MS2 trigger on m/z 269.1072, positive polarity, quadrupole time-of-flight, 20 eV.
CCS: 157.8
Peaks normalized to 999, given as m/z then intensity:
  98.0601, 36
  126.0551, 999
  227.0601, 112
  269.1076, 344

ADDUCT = [M+H]+
FORMULA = C11H16N4O2S
RDBE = 6
GROUPS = imide, thioether
SMILES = CC(C)n1cnnc1SCCN1C(=O)CCC1=O
NAME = 1-(2-{[4-(propan-2-yl)-4H-1,2,4-triazol-3-yl]sulfanyl}ethyl)pyrrolidine-2,5-dione
